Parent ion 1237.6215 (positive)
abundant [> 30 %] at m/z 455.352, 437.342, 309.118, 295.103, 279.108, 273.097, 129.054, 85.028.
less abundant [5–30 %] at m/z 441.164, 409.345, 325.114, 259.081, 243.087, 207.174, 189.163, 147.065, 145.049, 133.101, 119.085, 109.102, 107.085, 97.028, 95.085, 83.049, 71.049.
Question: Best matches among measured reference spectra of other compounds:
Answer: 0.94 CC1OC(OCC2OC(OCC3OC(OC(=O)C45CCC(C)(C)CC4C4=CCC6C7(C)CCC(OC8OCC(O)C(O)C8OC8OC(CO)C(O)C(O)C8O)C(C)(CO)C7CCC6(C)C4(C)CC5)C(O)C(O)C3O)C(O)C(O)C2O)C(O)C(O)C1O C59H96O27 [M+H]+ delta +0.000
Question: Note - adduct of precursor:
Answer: [M+H]+
Question: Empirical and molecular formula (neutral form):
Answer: C59H96O27
Question: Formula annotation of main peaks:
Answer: 325.114 C12H21O10+, 309.118 C12H21O9+, 295.103 C11H19O9+, 279.108 C11H19O8+, 273.097 C12H17O7+, 147.065 C6H11O4+, 129.054 C6H9O3+, 85.028 C4H5O2+
Question: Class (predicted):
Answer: Terpene glycosides
Question: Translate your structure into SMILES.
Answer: CC1OC(OC2C(CO)OC(OCC3OC(OC(=O)C45CCC(C)(C)CC4C4=CCC6C7(C)CCC(OC8OCC(O)C(OC9OC(CO)C(O)C(O)C9O)C8O)C(C)(CO)C7CCC6(C)C4(C)CC5)C(O)C(O)C3O)C(O)C2O)C(O)C(O)C1O
Question: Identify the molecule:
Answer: leiyemudanoside B
Question: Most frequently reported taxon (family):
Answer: Lardizabalaceae
Question: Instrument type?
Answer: Orbitrap ID-X
Question: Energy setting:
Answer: merged NCE 15/20/60
